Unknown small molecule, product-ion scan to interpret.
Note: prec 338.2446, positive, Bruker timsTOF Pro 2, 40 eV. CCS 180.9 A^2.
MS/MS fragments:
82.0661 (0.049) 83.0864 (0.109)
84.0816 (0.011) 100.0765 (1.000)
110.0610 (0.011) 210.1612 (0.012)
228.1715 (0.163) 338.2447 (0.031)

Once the [M+H]+ adduct is accounted for, M = 338.2446 - 1.0073 = 337.2373 Da.
10 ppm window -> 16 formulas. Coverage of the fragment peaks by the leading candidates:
C11H31N9OS +0.3 ppm, 98%
C18H31N3O3 +2.3 ppm, 100%
C12H32N7O2P +5.4 ppm, 99%
C11H28FN9O2 +6.9 ppm, 100%
Parsimony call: C18H31N3O3 (+2.3 ppm, RDBE 5) beats C11H28FN9O2, which covers the fragments equally but needs more heteroatom kinds.
Subformula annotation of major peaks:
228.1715 C11H22N3O2+, loss of C7H10O
100.0765 C5H10NO+, loss of C13H22N2O2
83.0864 C6H11+, loss of C12H21N3O3
82.0661 C5H8N+, loss of C13H24N2O3
The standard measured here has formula C18H31N3O3 and structure O=C(CN1CCC(O)C1)NC1CCN(C(=O)C2CCCCC2)CC1.
